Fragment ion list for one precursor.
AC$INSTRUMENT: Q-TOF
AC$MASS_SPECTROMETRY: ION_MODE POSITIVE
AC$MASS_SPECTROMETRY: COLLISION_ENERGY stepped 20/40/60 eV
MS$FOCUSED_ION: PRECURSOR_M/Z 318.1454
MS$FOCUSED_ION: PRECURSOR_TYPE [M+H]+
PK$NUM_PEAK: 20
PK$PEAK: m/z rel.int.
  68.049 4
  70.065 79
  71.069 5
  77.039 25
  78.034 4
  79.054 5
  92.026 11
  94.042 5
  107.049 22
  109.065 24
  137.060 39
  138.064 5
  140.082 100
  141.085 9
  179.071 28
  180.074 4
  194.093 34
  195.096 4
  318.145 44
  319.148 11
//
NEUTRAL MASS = 317.1376
PRECURSOR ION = C16H20N3O4+
FRAGMENTS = 194.093 C9H12N3O2+, 179.071 C10H11O3+, 140.082 C6H10N3O+, 137.060 C8H9O2+, 70.065 C4H8N+
DIAGNOSTIC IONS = 77.039 = phenyl; 70.065 = pyrrolinium (proline/pyrrolidine immonium)
FORMULA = C16H19N3O4
RDBE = 9
GROUPS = amide; methoxy; benzene ring; pyrrolidine
SMILES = n1conc1C1CCCN1C(=O)CCOc1ccc(OC)cc1
